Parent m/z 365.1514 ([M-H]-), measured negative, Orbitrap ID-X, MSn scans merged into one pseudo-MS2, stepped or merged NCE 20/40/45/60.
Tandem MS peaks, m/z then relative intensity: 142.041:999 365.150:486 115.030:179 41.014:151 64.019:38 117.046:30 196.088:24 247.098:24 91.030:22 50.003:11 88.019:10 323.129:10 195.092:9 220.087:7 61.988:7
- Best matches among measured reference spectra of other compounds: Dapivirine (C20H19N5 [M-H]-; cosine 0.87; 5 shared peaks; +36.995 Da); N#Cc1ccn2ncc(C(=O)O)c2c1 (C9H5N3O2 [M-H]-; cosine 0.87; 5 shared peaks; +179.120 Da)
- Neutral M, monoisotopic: 366.1593
- Which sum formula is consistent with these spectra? C22H18N6
- Interpreted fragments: 115.030 C7H3N2-, 64.019 C4H2N-
- Calc. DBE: 17
- Into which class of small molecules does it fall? Benzenoids > Benzene and substituted derivatives > Benzonitriles
- Any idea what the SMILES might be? Cc1cc(C=CC#N)cc(C)c1Nc1ccnc(Nc2ccc(C#N)cc2)n1
- Library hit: Rilpivirine
